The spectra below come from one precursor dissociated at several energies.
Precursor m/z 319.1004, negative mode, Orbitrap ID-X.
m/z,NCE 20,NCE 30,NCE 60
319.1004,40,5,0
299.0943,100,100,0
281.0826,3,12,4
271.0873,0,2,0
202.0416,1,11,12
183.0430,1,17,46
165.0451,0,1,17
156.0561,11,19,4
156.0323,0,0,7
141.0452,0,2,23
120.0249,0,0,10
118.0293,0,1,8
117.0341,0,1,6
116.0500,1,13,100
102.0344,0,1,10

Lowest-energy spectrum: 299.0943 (C18H11N4O-) on top. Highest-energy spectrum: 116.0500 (C8H6N-) on top.
Ion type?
[M-H]-
So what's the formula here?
C18H13FN4O
What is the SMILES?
Cc1c(C#N)cccc1C(=O)Nc1cn[nH]c1-c1ccccc1F
Known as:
3-cyano-N-[3-(2-fluorophenyl)-1H-pyrazol-4-yl]-2-methylbenzamide
